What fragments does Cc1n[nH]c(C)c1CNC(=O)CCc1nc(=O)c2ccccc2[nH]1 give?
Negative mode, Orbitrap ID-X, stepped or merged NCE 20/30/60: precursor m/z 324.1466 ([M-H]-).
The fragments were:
**dominant [> 30 %]** 171.0553,199.0503,216.0767
**intermediate [5–30 %]** 173.0711,324.1456
**minor [≤ 5 %]** 198.0664
